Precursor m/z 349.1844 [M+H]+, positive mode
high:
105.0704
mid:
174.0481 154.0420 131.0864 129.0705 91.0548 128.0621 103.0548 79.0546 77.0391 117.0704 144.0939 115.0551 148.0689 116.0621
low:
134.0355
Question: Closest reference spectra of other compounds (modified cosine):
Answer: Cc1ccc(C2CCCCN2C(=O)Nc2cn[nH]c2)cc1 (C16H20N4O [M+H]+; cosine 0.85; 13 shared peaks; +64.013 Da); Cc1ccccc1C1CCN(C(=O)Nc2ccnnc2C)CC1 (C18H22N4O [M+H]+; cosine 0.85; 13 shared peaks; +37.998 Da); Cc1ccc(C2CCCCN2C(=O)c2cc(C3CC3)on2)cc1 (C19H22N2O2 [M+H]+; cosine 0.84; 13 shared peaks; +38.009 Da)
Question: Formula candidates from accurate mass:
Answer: C17H27ClF2N2O (-2.5 ppm), C18H22F2N4O (+2.7 ppm), C14H27F3O6 (+3.3 ppm), C15H28F4O2S (+7.2 ppm), C17H24N4O4 (-7.6 ppm); 42 CHNOPSFCl formulas within 10 ppm
Question: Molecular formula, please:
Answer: C18H22F2N4O
Question: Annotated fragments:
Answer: 174.0481 C6H6F2N3O+, 154.0420 C6H5FN3O+, 128.0621 C5H7FN3+, 117.0704 C9H9+, 105.0704 C8H9+, 91.0548 C7H7+, 79.0546 C6H7+, 77.0391 C6H5+
Question: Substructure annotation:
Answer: urea, benzene ring, pyrrolidine, pyrazole
Question: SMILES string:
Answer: c1cn(CC(F)F)nc1NC(=O)N1CCCC1Cc1ccccc1C
Question: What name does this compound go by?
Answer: N-[1-(2,2-difluoroethyl)-1H-pyrazol-3-yl]-2-[(2-methylphenyl)methyl]pyrrolidine-1-carboxamide
Question: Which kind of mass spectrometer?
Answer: Bruker timsTOF Pro 2
Question: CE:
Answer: 60 eV
Question: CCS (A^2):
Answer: 175.9
